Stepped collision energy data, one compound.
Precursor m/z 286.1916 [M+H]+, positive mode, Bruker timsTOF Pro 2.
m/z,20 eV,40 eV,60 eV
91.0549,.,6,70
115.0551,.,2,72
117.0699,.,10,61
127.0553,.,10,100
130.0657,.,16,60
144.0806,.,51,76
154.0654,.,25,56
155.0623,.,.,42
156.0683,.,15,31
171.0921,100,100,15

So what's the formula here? C17H23N3O. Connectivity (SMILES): Cc1cccc(-c2[nH]ncc2CNC2CCC(O)CC2)c1.
